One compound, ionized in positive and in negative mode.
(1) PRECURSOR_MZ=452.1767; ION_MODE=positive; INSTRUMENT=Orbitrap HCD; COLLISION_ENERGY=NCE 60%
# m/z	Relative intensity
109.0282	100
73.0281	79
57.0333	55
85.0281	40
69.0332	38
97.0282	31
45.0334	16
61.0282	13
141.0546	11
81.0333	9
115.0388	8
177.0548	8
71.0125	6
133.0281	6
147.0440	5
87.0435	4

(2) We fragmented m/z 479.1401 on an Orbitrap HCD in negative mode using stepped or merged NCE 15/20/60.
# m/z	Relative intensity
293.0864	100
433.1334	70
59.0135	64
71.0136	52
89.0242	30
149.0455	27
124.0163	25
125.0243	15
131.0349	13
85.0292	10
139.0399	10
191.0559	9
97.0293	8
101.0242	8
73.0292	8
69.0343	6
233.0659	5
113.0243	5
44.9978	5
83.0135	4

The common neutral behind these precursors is 434.1429 from 452.1767 as [M+NH4]+; 434.1419 from 479.1401 as [M+HCOO]-.
- What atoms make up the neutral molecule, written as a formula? C18H26O12
- Which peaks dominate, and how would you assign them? from the [M+NH4]+ precursor, 109.0282 C6H5O2+; 85.0281 C4H5O2+; 73.0281 C3H5O2+; 69.0332 C4H5O+; 57.0333 C3H5O+
- Best-matching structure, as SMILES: COc1cc(OC2OC(COC3OCC(O)C(O)C3O)C(O)C(O)C2O)ccc1O
- Known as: 2-(4-Hydroxy-3-methoxyphenoxy)-6-[(3,4,5-trihydroxyoxan-2-yl)oxymethyl]oxane-3,4,5-triol
